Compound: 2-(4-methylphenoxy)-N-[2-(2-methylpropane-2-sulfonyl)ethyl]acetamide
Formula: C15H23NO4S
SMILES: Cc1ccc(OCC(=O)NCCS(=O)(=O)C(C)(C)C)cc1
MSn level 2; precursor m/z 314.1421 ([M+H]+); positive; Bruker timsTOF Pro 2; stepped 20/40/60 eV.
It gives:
strong (>30%): 91.0544 [C7H7+] 121.0652 [C8H9O+] 178.0867 [C10H12NO2+] 240.0694 [C11H14NO3S+] 258.0799 [C11H16NO4S+]
medium (5-30%): 77.0390 [C6H5+] 86.0061 93.0701 [C7H9+] 149.0599 [C9H9O2+] 242.0675
weak (<5%): 104.0166 [C3H6NOS+] 160.0755 [C10H10NO+] 175.0990 [C11H13NO+] 222.0577 260.0757 314.1435 [C15H24NO4S+]
Collision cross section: 176.5
